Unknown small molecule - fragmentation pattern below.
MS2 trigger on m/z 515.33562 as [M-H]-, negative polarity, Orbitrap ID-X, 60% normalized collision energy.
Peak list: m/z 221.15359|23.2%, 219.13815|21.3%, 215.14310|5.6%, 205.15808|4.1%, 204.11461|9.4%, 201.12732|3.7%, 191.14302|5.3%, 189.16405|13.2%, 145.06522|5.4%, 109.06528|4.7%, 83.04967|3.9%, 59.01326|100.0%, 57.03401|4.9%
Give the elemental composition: C31H48O6. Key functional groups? carboxylic acid; ester; alcohol; steroid-type tetracycle; prenyl. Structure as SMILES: O(C(C)=O)C1CC2(C)C(CC(O)C3C4(C)CCC(O)C(C)C4CCC32C)C1=C(CCC=C(C)C)C(=O)O. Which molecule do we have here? fusidic acid. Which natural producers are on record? Escherichia coli.
